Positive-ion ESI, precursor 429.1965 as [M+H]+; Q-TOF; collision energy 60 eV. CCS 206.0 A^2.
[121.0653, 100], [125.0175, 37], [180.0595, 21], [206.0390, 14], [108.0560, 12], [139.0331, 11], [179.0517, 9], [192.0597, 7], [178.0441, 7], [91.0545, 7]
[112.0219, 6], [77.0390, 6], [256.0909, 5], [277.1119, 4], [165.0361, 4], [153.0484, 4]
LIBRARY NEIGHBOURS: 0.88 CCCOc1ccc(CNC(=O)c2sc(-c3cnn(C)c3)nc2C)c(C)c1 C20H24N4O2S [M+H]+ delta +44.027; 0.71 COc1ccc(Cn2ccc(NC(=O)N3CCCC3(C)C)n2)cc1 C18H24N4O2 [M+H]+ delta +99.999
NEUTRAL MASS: 428.1882
FORMULA: C22H28N4O3S
FRAGMENTS: 277.1119 C13H17N4OS+; 206.0390 C9H8N3OS+; 180.0595 C8H10N3S+; 178.0441 C8H8N3S+; 121.0653 C8H9O+; 91.0545 C7H7+; 77.0390 C6H5+
SMILES: COc1ccc(CN(C(=O)c2sc(-c3cnn(C)c3)nc2C)C(CO)C(C)C)cc1
